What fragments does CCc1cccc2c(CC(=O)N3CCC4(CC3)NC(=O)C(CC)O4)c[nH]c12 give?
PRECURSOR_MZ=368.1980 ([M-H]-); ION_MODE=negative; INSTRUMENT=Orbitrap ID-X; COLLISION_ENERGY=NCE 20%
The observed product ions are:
low (≤ 5 %): 213.103 [C13H13N2O-] / 166.087 [C9H12NO2-]
mid (5–30 %): 310.156 [C18H20N3O2-] / 154.087 [C8H12NO2-] / 184.076 [C12H10NO-] / 108.045 [C6H6NO-] / 183.113 [C9H15N2O2-]
high (> 30 %): 368.197 [C21H26N3O3-] / 201.103 [C12H13N2O-]
